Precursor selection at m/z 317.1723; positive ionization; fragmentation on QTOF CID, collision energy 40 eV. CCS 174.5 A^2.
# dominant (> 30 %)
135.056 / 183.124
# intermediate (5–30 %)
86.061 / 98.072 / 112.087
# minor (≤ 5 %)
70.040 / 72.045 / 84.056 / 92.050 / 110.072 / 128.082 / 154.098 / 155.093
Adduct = [M+H]+
Candidate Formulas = C15H20N6O2 (+0.8 ppm), C23H21F (+7.3 ppm), C15H22F6 (+7.8 ppm); 31 CHNOPSFCl formulas within 10 ppm
Formula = C15H20N6O2
Fragments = 183.124 C8H15N4O+; 135.056 C7H7N2O+; 112.087 C5H10N3+
Rdbe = 9
Groups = urea; pyridine; morpholine
Smiles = CCn1cnnc1C1CN(C(=O)Nc2cncc(C)c2)CCO1
